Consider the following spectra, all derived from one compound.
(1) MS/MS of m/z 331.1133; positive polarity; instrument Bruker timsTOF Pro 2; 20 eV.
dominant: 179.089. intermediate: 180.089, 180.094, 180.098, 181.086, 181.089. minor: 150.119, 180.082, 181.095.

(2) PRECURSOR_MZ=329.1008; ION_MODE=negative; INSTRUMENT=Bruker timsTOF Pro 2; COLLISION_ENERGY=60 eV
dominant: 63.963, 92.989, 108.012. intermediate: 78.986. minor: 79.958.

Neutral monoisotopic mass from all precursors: 330.1060 from 331.1133 as [M+H]+, 330.1081 from 329.1008 as [M-H]-.
1. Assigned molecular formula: C14H22N2O3S2
2. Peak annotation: from the [M+H]+ precursor, 180.098 C11H16S+; 179.089 C11H15S+
3. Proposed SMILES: CNS(=O)(=O)CC(=O)NCc1cc2c(s1)CCC(C)(C)C2
